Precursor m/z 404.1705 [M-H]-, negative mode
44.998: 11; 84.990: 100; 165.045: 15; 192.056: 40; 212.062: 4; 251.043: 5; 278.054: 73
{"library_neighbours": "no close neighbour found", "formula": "C20H22F3N5O", "precursor_ion": "C20H21F3N5O-", "fragments": "192.056 C12H6N3-, 84.990 CF3O-", "smiles": "CN1CCC(CNc2ccc3ncc(-c4cccc(OC(F)(F)F)c4)n3n2)CC1", "instrument": "Orbitrap ID-X", "collision_energy": "NCE 60%"}
